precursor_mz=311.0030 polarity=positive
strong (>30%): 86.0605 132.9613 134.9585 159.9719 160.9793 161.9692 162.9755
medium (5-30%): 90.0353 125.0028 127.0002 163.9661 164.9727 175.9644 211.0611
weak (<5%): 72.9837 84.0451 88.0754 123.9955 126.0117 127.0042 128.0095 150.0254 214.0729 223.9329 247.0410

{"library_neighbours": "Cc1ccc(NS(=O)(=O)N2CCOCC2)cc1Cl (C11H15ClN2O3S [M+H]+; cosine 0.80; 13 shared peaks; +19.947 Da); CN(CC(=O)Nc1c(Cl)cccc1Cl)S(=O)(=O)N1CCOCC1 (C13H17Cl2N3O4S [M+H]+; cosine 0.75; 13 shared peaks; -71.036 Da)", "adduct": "[M+H]+", "formula": "C10H12Cl2N2O3S", "smiles": "O=S(=O)(Nc1ccc(Cl)c(Cl)c1)N1CCOCC1", "instrument": "Bruker timsTOF Pro 2", "collision_energy": "20/40/60 eV combined", "ccs": "162.7"}
